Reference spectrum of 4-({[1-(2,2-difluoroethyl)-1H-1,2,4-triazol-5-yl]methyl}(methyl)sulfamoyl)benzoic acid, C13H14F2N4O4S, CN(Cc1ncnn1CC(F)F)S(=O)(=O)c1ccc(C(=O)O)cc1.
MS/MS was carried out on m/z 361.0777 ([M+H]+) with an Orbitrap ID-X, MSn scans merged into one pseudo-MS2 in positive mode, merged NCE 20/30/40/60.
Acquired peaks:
60.0243 39
65.0385 100
75.0229 10
83.0475 5
87.0352 29
93.0334 5
95.0491 12
111.0440 3
121.0283 18
134.0523 4
139.0389 32
146.0524 9
149.0345 40
164.0630 97
175.0791 3
184.9904 65
198.0219 5
228.0326 40
318.0356 6
361.0775 35
